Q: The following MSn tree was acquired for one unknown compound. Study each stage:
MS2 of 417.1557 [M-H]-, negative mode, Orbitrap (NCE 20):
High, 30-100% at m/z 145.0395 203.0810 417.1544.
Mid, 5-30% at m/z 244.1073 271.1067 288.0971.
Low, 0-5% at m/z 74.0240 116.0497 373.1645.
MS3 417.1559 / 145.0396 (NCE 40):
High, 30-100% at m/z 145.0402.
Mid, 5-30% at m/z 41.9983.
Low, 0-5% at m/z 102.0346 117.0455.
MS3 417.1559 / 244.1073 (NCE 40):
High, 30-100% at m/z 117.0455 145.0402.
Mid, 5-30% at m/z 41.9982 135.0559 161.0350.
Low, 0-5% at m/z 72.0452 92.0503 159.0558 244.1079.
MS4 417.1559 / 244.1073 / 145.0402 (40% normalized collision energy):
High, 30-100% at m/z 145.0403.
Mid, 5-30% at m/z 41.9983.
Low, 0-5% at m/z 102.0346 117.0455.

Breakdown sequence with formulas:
C23H21N4O4-, minus C10H7NO2 gives C13H14N3O2-, minus C5H9NO gives C8H5N2O-
{"formula": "C23H22N4O4", "class": "Carboxylic acids and derivatives", "smiles": "O=C(CCCn1cnc2ccccc2c1=O)NC(Cc1c[nH]c2ccccc12)C(=O)O"}
